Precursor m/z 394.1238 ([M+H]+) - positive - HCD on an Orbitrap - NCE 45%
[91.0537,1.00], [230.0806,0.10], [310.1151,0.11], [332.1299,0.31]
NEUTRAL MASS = 393.1147
FORMULA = C21H19N3O3S
PRECURSOR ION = C21H20N3O3S+
